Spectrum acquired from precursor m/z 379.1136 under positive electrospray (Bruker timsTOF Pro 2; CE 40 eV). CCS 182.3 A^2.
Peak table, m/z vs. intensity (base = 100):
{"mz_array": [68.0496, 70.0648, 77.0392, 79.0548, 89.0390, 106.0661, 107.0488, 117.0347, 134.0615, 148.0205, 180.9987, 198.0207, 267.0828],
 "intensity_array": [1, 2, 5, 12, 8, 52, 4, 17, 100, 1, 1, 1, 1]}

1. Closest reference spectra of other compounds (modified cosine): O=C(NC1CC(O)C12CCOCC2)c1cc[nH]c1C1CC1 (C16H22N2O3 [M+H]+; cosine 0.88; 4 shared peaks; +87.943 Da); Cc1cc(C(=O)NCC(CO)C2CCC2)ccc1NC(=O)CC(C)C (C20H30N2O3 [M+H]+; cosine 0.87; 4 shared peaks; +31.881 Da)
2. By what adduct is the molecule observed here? [M+H]+
3. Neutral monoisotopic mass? 378.1050
4. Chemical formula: C18H19FN2O4S
5. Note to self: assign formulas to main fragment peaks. 107.0488 C7H7O+, 89.0390 C7H5+, 79.0548 C6H7+
6. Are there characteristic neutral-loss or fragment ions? 70.0648 = pyrrolinium (proline/pyrrolidine immonium)
7. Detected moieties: amide; sulfonamide; benzene ring; pyrrolidine; aryl fluoride
8. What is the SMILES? Cc1cc(C(N)=O)cc(S(=O)(=O)N2CCC(Oc3ccccc3F)C2)c1
